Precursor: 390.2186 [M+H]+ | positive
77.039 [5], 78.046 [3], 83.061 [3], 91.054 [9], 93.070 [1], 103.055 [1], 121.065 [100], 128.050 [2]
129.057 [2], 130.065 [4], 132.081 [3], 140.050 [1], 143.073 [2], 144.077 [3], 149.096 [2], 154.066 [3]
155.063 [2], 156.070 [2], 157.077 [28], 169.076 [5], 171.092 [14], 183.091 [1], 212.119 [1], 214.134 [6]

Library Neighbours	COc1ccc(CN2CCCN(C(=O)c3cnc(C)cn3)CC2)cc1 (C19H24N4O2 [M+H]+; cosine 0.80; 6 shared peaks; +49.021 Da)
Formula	C24H27N3O2
Rdbe	13
Name	1-[4-(isoquinolin-4-yl)piperazin-1-yl]-3-(4-methoxyphenyl)-2-methylpropan-1-one
Smiles	COc1ccc(CC(C)C(=O)N2CCN(c3cncc4ccccc34)CC2)cc1
Instrument	Bruker timsTOF Pro 2
Collision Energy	60 eV
Ccs	189.8
